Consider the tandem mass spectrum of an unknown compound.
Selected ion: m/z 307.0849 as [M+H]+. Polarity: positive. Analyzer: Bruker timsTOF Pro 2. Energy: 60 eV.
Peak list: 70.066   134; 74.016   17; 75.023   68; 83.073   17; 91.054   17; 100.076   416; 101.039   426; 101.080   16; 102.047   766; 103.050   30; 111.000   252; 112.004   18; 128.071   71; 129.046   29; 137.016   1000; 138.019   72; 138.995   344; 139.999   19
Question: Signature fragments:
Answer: 70.066 = pyrrolinium (proline/pyrrolidine immonium)
Question: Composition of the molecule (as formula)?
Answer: C15H15ClN2O3
Question: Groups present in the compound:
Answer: carboxylic acid, tertiary amine, benzene ring, pyrrolidine, aryl chloride
Question: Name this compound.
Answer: (2R)-1-{[5-(3-chlorophenyl)-1,3-oxazol-2-yl]methyl}pyrrolidine-2-carboxylic acid
Question: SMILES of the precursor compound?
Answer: O=C(O)C1CCCN1Cc1ncc(-c2cccc(Cl)c2)o1
